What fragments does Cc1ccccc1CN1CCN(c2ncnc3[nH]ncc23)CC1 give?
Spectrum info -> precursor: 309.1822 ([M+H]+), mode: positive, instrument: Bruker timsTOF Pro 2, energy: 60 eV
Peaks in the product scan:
| m/z | rel. int. | ion |
|---|---|---|
| 77.039 | 39 | C6H5+ |
| 79.054 | 30 | C6H7+ |
| 80.049 | 3 | C5H6N+ |
| 93.045 | 3 |  |
| 103.054 | 25 | C8H7+ |
| 105.070 | 100 | C8H9+ |
| 119.036 | 4 | C5H3N4+ |
| 120.044 | 23 | C5H4N4+ |
| 121.051 | 13 | C5H5N4+ |
| 122.059 | 5 |  |
| 134.059 | 3 |  |
| 135.067 | 12 |  |
| 136.063 | 2 | C5H6N5+ |
| 148.063 | 15 | C6H6N5+ |
| 149.069 | 13 | C6H7N5+ |
| 150.078 | 19 | C6H8N5+ |
| 160.063 | 2 | C7H6N5+ |
| 162.078 | 18 | C7H8N5+ |
| 176.095 | 2 | C8H10N5+ |
| 203.105 | 4 | C9H11N6+ |
